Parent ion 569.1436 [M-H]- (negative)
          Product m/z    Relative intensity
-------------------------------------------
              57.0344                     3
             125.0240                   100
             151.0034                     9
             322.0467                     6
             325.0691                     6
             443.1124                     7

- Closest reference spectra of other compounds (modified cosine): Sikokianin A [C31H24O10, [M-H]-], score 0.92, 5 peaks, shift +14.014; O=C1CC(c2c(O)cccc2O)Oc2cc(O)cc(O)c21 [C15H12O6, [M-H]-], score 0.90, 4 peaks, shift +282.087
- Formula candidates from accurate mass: C18H26ClF3N10O4S (+1.6 ppm), C22H20F6N10S (+2.0 ppm), C22H29ClFN8O3PS (+2.7 ppm), C32H26O10 (-3.0 ppm); 391 CHNOPSFCl formulas within 5 ppm
- Write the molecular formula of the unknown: C32H26O10
- For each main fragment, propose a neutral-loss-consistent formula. 443.1124 C26H19O7-, 322.0467 C18H10O6-, 151.0034 C7H3O4-, 125.0240 C6H5O3-
- State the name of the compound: (-)-CHAMAEJASMENIN B
- Molecular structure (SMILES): COc1ccc(C2Oc3cc(O)cc(O)c3C(=O)C2C2C(=O)c3c(O)cc(O)cc3OC2c2ccc(OC)cc2)cc1
- MS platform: Orbitrap ID-X
- Energy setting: NCE 30
